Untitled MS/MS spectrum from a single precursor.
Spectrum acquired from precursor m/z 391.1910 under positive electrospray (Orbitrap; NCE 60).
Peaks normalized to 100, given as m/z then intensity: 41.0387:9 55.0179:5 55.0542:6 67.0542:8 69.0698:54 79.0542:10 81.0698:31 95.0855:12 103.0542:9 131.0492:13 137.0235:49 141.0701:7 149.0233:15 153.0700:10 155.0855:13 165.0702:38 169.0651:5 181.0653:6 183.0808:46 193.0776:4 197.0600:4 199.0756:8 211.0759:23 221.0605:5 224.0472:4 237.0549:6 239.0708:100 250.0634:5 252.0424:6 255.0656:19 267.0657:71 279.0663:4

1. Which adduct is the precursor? [M+H]+
2. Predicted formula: C25H26O4
3. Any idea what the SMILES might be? C(C=C(C)C)CC(C)=CCc1cc(-c2coc3cc(O)ccc3c2=O)ccc1O
4. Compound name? Corylifol A
5. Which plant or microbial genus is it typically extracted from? Cullen
